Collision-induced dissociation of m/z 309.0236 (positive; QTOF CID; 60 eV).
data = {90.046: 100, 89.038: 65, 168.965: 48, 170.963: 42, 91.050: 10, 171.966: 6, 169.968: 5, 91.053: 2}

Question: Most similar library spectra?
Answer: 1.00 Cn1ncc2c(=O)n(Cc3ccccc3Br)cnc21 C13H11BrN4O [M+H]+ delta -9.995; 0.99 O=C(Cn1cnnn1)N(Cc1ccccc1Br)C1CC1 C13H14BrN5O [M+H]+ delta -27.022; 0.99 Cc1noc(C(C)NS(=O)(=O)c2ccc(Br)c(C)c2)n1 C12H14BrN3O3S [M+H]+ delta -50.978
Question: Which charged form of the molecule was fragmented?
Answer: [M+H]+
Question: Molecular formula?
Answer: C13H13BrN2O2
Question: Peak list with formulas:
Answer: 168.965 C7H6Br+; 90.046 C7H6+; 89.038 C7H5+
Question: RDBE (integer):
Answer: 8
Question: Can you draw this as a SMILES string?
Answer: O=C1CN(C2CC2)C(=O)N1Cc1cccc(Br)c1
